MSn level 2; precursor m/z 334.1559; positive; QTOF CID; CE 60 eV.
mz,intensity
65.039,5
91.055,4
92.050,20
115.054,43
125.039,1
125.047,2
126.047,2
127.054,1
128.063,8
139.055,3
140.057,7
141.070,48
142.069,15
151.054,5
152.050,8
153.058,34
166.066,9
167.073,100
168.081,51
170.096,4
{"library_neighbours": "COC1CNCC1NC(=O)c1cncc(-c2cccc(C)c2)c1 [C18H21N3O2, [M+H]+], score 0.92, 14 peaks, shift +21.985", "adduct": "[M+H]+", "candidate_formulas": "C20H19N3O2 (+2.7 ppm), C10H26ClFN5O2P (-3.1 ppm), C13H26ClF2NO4 (-9.7 ppm); 48 CHNOPSFCl formulas within 10 ppm", "formula": "C20H19N3O2", "smiles": "COc1ccc(C)nc1NC(=O)c1cncc(-c2ccc(C)cc2)c1"}
